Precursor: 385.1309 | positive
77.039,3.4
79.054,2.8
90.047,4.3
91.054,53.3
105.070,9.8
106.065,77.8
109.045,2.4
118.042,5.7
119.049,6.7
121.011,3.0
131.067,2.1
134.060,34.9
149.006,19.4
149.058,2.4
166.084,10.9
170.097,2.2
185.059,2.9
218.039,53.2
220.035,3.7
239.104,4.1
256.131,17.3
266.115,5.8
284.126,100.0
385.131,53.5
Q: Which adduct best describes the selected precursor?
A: [M+H]+
Q: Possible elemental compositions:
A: C17H19F3N4OS (+1.2 ppm), C18H24O7S (-1.7 ppm), C13H22ClFN4O6 (+6.3 ppm); 135 CHNOPSFCl formulas within 10 ppm
Q: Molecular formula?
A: C17H19F3N4OS
Q: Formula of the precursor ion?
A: C17H20F3N4OS+
Q: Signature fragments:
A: 91.054 = benzyl/tropylium, 77.039 = phenyl
Q: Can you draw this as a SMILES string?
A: O=C(NC1CCCC(C(F)(F)F)C1)c1ccc(CSc2nnc[nH]2)cc1
Q: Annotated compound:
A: 4-[(4H-1,2,4-triazol-3-ylsulfanyl)methyl]-N-[3-(trifluoromethyl)cyclohexyl]benzamide
Q: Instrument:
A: Bruker timsTOF Pro 2
Q: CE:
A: 20/40/60 eV combined
Q: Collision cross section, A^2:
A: 195.9
